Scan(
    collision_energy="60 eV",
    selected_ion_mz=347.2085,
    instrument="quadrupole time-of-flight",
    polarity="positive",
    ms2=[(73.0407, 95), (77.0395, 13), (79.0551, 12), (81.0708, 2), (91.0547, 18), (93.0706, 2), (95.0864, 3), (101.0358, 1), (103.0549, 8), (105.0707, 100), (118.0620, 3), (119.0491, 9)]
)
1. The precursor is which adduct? [M+H]+
2. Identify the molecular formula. C18H26N4O3
3. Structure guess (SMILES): Cc1ccccc1C1(CNC(=O)NC(C(N)=O)C(N)=O)CCCCC1
